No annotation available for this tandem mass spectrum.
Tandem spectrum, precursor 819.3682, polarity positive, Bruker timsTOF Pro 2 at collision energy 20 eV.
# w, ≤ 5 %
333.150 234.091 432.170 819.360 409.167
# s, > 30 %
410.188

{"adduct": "[2M+H]+", "formula": "C23H24FN3O3", "smiles": "O=C(Nc1ccc(N2CCCC2=O)cc1)C1CCN(C(=O)c2ccc(F)cc2)CC1"}
